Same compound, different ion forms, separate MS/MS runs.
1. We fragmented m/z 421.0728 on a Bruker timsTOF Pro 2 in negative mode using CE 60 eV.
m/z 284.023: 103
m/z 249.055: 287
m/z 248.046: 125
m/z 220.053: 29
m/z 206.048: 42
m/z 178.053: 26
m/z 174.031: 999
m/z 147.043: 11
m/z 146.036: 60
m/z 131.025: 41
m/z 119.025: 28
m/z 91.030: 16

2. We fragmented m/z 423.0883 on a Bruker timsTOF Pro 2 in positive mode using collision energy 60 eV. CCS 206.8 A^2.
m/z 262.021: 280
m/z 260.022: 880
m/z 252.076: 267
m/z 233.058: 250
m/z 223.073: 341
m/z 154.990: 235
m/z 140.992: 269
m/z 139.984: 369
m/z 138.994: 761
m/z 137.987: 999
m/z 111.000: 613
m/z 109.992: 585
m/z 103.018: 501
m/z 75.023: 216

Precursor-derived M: 422.0801 from 421.0728 as [M-H]-, 422.0810 from 423.0883 as [M+H]+.
Q: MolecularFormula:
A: C18H19ClN4O4S
Q: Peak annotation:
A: from the [M+H]+ precursor, 252.076 C14H10N3O2+, 138.994 C7H4ClO+, 111.000 C6H4Cl+, 103.018 C7H3O+, 75.023 C6H3+
Q: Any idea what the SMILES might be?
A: CCN(CC)S(=O)(=O)c1cc(C(=O)Nc2ccc3[nH]c(=O)[nH]c3c2)ccc1Cl
Q: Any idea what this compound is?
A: 4-chloro-3-(diethylsulfamoyl)-N-(2-oxo-2,3-dihydro-1H-1,3-benzodiazol-5-yl)benzamide
